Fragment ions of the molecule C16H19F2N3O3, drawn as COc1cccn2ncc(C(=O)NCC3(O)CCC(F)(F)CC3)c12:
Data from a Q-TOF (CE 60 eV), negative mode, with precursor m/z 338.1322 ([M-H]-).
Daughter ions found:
strong (>30%): 132.0320
medium (5-30%): 90.0344 159.0201 117.0429 118.0292
weak (<5%): 117.0463 134.0279 172.0532
